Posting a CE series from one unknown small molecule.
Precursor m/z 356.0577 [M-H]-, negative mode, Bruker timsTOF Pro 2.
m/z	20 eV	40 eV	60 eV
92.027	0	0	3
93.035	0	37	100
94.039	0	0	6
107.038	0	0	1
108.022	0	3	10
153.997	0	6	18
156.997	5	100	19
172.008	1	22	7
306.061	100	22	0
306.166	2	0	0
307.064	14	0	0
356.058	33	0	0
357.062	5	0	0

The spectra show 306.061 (C15H13FNO3S-) as the strongest signal at low energy, with 93.035 (C6H5O-) taking its place at high energy.
Interpreted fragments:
306.061 C15H13FNO3S-, 172.008 C6H6NO3S-, 156.997 C6H5O3S-, 153.997 C6H4NO2S-, 93.035 C6H5O-
Elemental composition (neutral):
C16H14F3NO3S
Elucidated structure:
O=S(=O)(NC1CCc2cc(F)ccc21)c1ccccc1OC(F)F
